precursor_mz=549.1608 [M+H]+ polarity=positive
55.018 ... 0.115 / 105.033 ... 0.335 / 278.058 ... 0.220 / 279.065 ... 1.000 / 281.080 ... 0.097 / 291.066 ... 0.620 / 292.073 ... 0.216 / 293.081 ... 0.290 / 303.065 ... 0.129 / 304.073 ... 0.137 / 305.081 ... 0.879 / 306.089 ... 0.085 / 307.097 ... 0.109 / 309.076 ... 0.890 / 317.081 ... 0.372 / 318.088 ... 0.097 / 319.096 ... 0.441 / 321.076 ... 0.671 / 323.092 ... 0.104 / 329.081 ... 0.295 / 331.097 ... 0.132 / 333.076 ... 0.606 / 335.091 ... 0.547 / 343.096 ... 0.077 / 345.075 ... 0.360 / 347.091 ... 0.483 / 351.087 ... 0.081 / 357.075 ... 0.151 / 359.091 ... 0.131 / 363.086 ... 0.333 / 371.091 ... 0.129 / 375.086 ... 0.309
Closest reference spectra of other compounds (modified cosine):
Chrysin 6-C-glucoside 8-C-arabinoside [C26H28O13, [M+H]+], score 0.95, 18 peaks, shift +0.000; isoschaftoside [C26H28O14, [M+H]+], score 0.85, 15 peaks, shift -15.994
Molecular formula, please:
C26H28O13
rdbe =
13
Class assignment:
Flavonoids
Classification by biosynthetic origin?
Shikimates and Phenylpropanoids; Flavonoids; Flavones
What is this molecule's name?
Chrysin 6-C-arabinoside 8-C-glucoside
Report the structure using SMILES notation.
O=c1cc(-c2ccccc2)oc2c(C3OC(CO)C(O)C(O)C3O)c(O)c(C3OCC(O)C(O)C3O)c(O)c12
Most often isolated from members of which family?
Lamiaceae
Instrument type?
Orbitrap ID-X
CE:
NCE 60
